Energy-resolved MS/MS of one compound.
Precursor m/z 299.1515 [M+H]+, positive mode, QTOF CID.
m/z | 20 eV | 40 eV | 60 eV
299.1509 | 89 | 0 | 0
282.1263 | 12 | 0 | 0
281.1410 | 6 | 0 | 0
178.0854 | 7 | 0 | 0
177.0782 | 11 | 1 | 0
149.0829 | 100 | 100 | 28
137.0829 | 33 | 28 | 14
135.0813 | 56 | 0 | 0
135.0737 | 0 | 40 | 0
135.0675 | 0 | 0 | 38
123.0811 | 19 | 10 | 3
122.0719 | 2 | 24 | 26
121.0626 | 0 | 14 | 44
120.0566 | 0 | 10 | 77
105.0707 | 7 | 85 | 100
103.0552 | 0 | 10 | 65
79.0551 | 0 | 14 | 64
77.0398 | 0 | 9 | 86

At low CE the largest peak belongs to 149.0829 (C7H9N4+); by high CE, 105.0707 (C8H9+) is largest.
- Which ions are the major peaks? 282.1263 C16H16N3O2+, 177.0782 C8H9N4O+, 149.0829 C7H9N4+, 137.0829 C6H9N4+, 135.0813 C9H11O+, 135.0675 C6H7N4+, 123.0811 C8H11O+, 122.0719 C6H8N3+
- State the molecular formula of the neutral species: C16H18N4O2
- Assigned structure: Cc1cc(C)cc(OCC(=O)Nc2c(C#N)c(C)nn2C)c1
